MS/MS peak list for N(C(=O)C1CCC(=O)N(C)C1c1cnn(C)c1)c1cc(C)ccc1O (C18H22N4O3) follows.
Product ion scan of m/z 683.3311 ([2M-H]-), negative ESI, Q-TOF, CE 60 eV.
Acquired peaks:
116.051 (27), 122.061 (999), 148.041 (76), 218.092 (36), 266.128 (146), 280.146 (24), 284.141 (26), 285.136 (28)
CCS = 261.1
